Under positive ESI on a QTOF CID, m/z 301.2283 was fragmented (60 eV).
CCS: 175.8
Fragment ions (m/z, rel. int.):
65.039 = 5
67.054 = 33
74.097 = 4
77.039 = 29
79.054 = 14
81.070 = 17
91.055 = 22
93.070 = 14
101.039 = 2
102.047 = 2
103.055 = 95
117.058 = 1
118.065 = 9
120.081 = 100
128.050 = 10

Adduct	[M+H]+
Formula	C19H28N2O
Smiles	c1cccc(C(CNC(=O)CC2C=CCC2)N(CC)CC)c1
